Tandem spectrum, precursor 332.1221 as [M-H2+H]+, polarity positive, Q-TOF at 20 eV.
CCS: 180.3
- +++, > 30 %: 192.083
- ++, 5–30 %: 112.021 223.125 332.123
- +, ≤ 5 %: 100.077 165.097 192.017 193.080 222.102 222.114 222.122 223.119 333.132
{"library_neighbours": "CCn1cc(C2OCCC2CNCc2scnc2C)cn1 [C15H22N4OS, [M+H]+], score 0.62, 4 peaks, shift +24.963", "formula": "C17H20FN3OS", "smiles": "Cc1ncc(CN(C)C(=O)c2ccc(N3CCCC3)c(F)c2)s1"}
